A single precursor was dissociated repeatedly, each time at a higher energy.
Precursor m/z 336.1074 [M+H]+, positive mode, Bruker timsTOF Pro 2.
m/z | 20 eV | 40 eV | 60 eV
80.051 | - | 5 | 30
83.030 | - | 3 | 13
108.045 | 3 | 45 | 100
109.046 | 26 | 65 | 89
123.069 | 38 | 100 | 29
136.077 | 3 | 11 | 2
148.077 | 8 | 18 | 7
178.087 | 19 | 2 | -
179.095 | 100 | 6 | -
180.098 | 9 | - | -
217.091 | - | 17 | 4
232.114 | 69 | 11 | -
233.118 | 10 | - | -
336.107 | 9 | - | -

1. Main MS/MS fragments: 179.095 C10H13NO2+; 109.046 C7H6F+
2. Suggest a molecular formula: C17H18FNO3S
3. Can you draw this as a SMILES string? COc1ccccc1NC(=O)C(C)S(=O)Cc1ccccc1F
